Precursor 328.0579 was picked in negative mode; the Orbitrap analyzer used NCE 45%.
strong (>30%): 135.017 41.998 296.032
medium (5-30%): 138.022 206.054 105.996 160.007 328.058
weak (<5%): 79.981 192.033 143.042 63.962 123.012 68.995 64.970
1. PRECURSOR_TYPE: [M-H]-
2. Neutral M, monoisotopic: 329.0657
3. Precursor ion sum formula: C10H13F3N3O4S-
4. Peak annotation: 296.032 C9H9F3N3O3S-; 192.033 C6H10NO4S-; 160.007 C5H6NO3S-; 138.022 C3H8NO3S-; 135.017 C4H2F3N2-; 105.996 C2H4NO2S-; 79.981 H2NO2S-; 41.998 CNO-
5. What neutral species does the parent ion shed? CH4O (methanol) to 296.032
6. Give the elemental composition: C10H14F3N3O4S
7. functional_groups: amide, methoxy, sulfonamide, pyrazole, trifluoromethyl
8. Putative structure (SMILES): COCCS(=O)(=O)NC(=O)C(C)n1ccc(C(F)(F)F)n1
